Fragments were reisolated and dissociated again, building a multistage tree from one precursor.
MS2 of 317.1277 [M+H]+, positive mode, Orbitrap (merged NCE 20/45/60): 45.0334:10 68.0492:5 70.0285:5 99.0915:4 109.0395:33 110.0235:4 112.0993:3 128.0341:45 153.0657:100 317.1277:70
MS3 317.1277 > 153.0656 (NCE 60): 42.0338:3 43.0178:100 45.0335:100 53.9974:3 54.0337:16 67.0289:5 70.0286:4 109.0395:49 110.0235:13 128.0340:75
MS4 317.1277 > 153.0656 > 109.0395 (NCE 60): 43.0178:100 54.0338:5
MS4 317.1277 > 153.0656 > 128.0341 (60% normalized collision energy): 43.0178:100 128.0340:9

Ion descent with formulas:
C12H21N4O4S+ -(C5H12N2O2S)-> C7H9N2O2+ -(C2H4O)-> C5H5N2O+
{"formula": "C12H20N4O4S", "smiles": "O=C(NCCN1CCN(S(C)(=O)=O)CC1)c1cc(C)on1"}
